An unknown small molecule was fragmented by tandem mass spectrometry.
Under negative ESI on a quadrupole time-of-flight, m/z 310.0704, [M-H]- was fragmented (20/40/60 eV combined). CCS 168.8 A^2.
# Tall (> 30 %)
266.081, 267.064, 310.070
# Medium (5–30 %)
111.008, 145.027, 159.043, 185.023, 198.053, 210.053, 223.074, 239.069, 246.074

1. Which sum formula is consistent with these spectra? C15H12F3NO3
2. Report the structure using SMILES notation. O=C(O)C1CC1C(=O)NCC#Cc1ccc(C(F)(F)F)cc1
